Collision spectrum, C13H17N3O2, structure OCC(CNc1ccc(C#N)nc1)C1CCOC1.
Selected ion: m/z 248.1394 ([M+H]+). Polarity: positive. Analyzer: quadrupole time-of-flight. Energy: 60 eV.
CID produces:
>30% | 103.0296 [C6H3N2+], 132.0559 [C7H6N3+], 105.0450 [C6H5N2+], 104.0372 [C6H4N2+], 93.0452 [C5H5N2+], 92.0378 [C5H4N2+], 76.0191 [C5H2N+], 120.0567 [C6H6N3+], 78.0343 [C5H4N+]
5-30% | 77.0269 [C5H3N+], 182.0722 [C11H8N3+], 143.0594 [C9H7N2+], 157.0641, 119.0483, 170.0716 [C10H8N3+], 156.0565 [C9H6N3+], 117.0327, 77.0393 [C6H5+], 75.0113 [C5HN+]
